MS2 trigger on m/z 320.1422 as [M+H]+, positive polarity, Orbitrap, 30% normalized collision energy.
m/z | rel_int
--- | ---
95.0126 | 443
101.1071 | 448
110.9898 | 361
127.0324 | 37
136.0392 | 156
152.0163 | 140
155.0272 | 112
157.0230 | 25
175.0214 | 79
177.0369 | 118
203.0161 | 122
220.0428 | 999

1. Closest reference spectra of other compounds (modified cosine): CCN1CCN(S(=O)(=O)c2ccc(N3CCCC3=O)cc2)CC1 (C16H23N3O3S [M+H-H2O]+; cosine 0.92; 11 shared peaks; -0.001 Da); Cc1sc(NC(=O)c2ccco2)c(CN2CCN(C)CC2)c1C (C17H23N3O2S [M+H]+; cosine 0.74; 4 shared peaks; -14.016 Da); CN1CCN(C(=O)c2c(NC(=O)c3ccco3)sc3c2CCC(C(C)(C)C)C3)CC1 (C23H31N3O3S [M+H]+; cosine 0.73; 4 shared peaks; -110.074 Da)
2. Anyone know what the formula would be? C16H21N3O2S
3. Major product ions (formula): 220.0428 C11H10NO2S+, 203.0161 C11H7O2S+, 152.0163 C7H6NOS+, 136.0392 C7H6NO2+, 101.1071 C5H13N2+, 95.0126 C5H3O2+
4. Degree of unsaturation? 8
5. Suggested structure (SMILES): CN1CCN(C(CNC(=O)c2ccco2)c2ccsc2)CC1
